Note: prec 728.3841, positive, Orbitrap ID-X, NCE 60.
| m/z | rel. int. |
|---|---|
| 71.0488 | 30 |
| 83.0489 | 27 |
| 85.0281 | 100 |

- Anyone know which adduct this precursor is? [M+NH4]+
- What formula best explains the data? C36H54O14
- Interpreted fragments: 85.0281 C4H5O2+, 83.0489 C5H7O+, 71.0488 C4H7O+
- Classification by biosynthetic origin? Terpenoids > Steroids
- Best-matching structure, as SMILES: C1(=O)C=C(C2CCC3(O)C4CCC5CC(OC6OC(C)C(OC7OC(CO)C(O)C(O)C7O)C(OC)C6O)CCC5(C=O)C4CCC23C)CO1
- Identified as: Boivinide A
- Reported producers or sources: Strophanthus boivinii, Apocynum cannabinum
